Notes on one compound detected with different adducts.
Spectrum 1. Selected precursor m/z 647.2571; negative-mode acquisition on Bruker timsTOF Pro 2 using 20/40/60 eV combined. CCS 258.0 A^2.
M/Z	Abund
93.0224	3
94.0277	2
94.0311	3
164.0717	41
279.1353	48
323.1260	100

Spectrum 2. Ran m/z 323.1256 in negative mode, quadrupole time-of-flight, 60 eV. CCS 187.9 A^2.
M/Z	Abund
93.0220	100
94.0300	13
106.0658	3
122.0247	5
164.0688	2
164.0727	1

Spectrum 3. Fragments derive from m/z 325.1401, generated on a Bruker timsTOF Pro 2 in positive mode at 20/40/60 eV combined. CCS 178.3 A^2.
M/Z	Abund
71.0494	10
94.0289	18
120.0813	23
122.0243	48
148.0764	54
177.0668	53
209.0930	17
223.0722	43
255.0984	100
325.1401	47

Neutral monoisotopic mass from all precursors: 324.1322 from 647.2571 as [2M-H]-; 324.1329 from 323.1256 as [M-H]-; 324.1328 from 325.1401 as [M+H]+.
{"formula": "C15H20N2O6", "fragments": "from the [2M-H]- precursor, 323.1260 C15H19N2O6-; 279.1353 C14H19N2O4-; 164.0717 C9H10NO2-", "smiles": "COCCC(NC(=O)c1ccnc(OC2CCOC2)c1)C(=O)O"}
